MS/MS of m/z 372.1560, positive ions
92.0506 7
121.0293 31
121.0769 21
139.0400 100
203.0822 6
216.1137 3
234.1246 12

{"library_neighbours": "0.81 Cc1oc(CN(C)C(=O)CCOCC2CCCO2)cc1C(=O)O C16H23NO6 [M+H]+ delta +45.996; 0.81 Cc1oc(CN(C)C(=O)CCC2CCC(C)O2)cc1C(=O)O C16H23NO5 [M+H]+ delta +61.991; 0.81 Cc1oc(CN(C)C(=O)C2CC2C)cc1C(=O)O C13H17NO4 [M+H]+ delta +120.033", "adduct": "[M+H]+", "neutral_mass": "371.1481", "formula": "C19H21N3O5", "rdbe": "11", "groups": "carboxylic acid; amide; lactam; pyridine; furan", "smiles": "Cc1oc(CN(C)C(=O)C2CC(=O)N(Cc3ccccn3)C2)cc1C(=O)O", "instrument": "Bruker timsTOF Pro 2", "collision_energy": "40 eV", "ccs": "181.5"}
